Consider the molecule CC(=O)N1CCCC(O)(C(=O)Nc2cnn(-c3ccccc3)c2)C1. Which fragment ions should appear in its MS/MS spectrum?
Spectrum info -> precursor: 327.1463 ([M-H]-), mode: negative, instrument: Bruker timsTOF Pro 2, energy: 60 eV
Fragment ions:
- s, above 30% of base peak: 98.0615 [C5H8NO-] / 130.0524 [C5H8NO3-] / 131.0602 / 158.0727 [C9H8N3-]
- m, 5-30%: 84.0456 [C4H6NO-] / 92.0494 [C6H6N-] / 94.0298 [C5H4NO-] / 96.0450 [C5H6NO-] / 107.0402 / 109.0285 [C6H5O2-] / 112.0387 [C5H6NO2-] / 126.0567 [C6H8NO2-] / 129.0457 / 131.0674 / 133.0383 / 140.0716 [C7H10NO2-]
